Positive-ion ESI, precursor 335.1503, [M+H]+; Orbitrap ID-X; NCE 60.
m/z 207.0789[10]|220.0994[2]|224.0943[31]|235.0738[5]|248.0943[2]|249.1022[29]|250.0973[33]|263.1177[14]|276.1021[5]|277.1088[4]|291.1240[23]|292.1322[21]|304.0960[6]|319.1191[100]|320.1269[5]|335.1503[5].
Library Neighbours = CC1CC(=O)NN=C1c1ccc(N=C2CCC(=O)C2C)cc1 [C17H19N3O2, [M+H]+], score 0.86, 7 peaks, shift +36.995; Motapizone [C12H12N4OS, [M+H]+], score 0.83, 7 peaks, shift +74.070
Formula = C19H18N4O2
Fragments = 320.1269 C18H16N4O2+, 319.1191 C18H15N4O2+, 304.0960 C17H12N4O2+, 291.1240 C17H15N4O+, 263.1177 C17H15N2O+, 250.0973 C15H12N3O+, 224.0943 C14H12N2O+, 207.0789 C13H9N3+
Neutral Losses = CH3 (a methyl radical) to 320.1269
Name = pimobendan
Smiles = COc1ccc(-c2nc3ccc(C4=NNC(=O)CC4C)cc3[nH]2)cc1
